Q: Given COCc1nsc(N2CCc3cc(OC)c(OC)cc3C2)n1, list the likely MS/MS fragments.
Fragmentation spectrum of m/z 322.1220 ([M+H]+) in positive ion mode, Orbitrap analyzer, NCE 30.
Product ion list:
S (above 30% of base peak): 191.0939 [C11H13NO2+]. M (5-30%): 192.1017 [C11H14NO2+] / 250.0770 / 290.0958 [C14H16N3O2S+] / 322.1219 [C15H20N3O3S+]. W (below 5%): 131.0273 [C4H7N2OS+] / 190.0864 [C11H12NO2+].
